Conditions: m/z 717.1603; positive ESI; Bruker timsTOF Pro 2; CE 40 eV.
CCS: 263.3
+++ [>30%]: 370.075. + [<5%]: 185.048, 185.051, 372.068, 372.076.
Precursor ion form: [2M+Na]+
What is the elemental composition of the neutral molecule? C15H14FN5O2S
SMILES: Cc1cc(C)nc(NS(=O)(=O)c2cnn(-c3ccccc3F)c2)n1
